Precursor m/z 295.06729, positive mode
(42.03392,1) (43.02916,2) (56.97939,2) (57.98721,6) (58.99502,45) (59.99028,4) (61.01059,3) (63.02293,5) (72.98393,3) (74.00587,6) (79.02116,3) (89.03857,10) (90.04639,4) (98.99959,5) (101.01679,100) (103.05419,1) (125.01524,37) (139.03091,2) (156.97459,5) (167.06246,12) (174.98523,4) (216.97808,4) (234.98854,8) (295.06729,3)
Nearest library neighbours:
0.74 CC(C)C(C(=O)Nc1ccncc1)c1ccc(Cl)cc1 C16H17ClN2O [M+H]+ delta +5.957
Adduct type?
[M+H]+
What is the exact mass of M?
294.0594
What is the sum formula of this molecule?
C14H15ClN2OS
What's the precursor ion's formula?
C14H16ClN2OS+
How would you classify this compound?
Benzene and substituted derivatives / Phenylacetamides
Which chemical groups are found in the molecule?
amide, benzene ring, thiazole, aryl chloride
Annotation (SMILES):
CC(C)C(C(=O)Nc1nccs1)c1ccc(Cl)cc1
Identity:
4-CMTB
MS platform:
Orbitrap ID-X, MSn scans merged into one pseudo-MS2
Energy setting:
NCE 20/30/40/60 merged
